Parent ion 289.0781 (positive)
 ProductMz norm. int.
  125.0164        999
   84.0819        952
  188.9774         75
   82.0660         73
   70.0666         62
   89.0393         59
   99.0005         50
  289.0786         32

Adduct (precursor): [M+H]+. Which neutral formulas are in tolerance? C7H14F2N4O4S (+1.5 ppm), C12H17ClN2O2S (+3.1 ppm), C10H10F6N2O (+3.8 ppm), C7H17FN4O3S2 (-6.2 ppm), C13H12N4O2S (+9.5 ppm); 52 CHNOPSFCl formulas within 10 ppm. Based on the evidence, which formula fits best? C12H17ClN2O2S. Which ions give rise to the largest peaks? 188.9774 C7H6ClO2S+, 89.0393 C7H5+, 84.0819 C5H10N+, 82.0660 C5H8N+, 70.0666 C4H8N+. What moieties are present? secondary amine, sulfonamide, benzene ring, pyrrolidine, aryl chloride. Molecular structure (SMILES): Cc1cc(Cl)ccc1S(=O)(=O)NCC1CCCN1. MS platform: Bruker timsTOF Pro 2. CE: 40 eV. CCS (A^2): 166.7.
